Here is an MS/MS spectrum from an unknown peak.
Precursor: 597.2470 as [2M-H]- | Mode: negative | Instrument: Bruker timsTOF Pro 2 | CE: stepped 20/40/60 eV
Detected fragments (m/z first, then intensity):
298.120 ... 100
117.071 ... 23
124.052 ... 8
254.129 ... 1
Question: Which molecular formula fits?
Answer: C16H17N3O3
Question: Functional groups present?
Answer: carboxylic acid, amide, benzene ring, pyrrolidine, pyrazole
Question: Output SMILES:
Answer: Cn1cc(C(=O)N2CC(C(=O)O)C(c3ccccc3)C2)cn1
